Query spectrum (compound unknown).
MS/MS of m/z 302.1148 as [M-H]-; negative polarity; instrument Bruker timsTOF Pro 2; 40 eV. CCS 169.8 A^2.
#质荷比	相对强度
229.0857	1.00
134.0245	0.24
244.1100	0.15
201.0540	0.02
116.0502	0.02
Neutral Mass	303.1219
Precursor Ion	C15H16N3O4-
Fragments	244.1100 C13H14N3O2-, 134.0245 C7H4NO2-
Formula	C15H17N3O4
Rdbe	9
Groups	carboxylic acid, amide, benzene ring, pyrazole
Smiles	CCn1ccc(C(=O)N(C)c2ccc(OCC(=O)O)cc2)n1
